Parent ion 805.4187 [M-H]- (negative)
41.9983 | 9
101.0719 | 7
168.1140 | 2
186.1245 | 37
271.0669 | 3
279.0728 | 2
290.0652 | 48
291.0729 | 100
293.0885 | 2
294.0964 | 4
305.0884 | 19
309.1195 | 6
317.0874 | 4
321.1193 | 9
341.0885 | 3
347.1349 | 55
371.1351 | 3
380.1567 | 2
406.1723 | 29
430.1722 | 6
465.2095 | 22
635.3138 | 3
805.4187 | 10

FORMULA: C42H56F2N8O6
CLASS: Carboxylic acids and derivatives / Amino acids, peptides, and analogues
NAME: Birinapant
SMILES: CCC(NC(=O)C(C)NC)C(=O)N1CC(O)CC1Cc1c(-c2[nH]c3cc(F)ccc3c2CC2CC(O)CN2C(=O)C(CC)NC(=O)C(C)NC)[nH]c2cc(F)ccc12
INSTRUMENT: Orbitrap ID-X, MSn scans merged into one pseudo-MS2
COLLISION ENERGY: merged NCE 20/40/45/60
